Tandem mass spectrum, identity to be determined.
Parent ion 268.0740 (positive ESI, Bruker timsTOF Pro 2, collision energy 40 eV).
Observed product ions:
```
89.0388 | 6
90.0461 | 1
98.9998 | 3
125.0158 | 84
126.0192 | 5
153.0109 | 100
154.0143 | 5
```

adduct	[M+H]+
formula	C13H14ClNO3
smiles	N1(C(=O)c2ccc(Cl)cc2C)CCC(C(=O)O)C1
name	1-(4-chloro-2-methylbenzoyl)pyrrolidine-3-carboxylic acid
